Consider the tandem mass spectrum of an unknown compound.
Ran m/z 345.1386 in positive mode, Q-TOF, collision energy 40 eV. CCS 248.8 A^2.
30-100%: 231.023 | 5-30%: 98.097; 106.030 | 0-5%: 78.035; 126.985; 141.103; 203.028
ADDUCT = [M+H]+
FORMULA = C17H20N4O2S
SMILES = CN1CCC(NC(=O)c2sccc2NC(=O)c2ccncc2)CC1
